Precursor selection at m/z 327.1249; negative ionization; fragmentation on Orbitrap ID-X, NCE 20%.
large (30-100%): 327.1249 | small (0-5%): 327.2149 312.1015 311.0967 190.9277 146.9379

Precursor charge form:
[M-H]-
Monoisotopic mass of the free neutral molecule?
328.1324
Anyone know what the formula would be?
C20H16N4O
